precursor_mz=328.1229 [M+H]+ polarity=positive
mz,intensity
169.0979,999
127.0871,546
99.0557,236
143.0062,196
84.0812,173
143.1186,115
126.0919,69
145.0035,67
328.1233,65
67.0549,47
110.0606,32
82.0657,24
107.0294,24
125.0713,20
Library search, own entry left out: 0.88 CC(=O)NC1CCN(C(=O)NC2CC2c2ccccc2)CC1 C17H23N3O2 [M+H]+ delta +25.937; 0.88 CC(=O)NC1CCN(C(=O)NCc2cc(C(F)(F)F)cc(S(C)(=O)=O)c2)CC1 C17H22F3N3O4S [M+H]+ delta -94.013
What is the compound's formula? C15H19ClFN3O2
Assigned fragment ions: 169.0979 C8H13N2O2+, 143.0062 C7H5ClF+, 127.0871 C6H11N2O+, 99.0557 C4H7N2O+, 84.0812 C5H10N+
Assigned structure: CC(=O)NC1CCN(C(=O)NCc2ccc(F)c(Cl)c2)CC1
Instrument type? Bruker timsTOF Pro 2
Which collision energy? stepped 20/40/60 eV
CCS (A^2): 174.3
